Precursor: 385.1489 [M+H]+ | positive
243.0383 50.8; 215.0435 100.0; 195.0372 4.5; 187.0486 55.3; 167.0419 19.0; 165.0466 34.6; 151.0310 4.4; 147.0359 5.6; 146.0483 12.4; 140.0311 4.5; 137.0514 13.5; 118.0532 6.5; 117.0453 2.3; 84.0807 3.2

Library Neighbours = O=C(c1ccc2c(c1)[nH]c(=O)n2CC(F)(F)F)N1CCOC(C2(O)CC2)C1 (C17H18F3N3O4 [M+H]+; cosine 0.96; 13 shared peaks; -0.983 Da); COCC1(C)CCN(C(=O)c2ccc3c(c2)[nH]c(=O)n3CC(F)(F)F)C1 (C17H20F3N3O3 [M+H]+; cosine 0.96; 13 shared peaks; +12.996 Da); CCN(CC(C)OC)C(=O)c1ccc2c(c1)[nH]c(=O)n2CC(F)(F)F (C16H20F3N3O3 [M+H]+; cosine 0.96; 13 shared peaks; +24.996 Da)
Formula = C17H19F3N4O3
Precursor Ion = C17H20F3N4O3+
Smiles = CNC(=O)C1(C)CCN(C(=O)c2ccc3c(c2)[nH]c(=O)n3CC(F)(F)F)C1
Instrument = Bruker timsTOF Pro 2
Collision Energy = 60 eV
Ccs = 189.4
